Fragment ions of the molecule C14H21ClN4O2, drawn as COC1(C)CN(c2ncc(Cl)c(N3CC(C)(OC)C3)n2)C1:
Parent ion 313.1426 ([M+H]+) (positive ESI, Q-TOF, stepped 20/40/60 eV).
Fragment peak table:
large [>30%]: [313.144, 209.059]
medium [5-30%]: [169.028, 140.002, 281.117, 241.086, 173.083, 159.067]
small [<5%]: [112.991, 142.018, 194.036, 115.007, 182.046, 181.032, 193.029, 146.072, 93.046, 85.980]
Collision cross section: 175.9
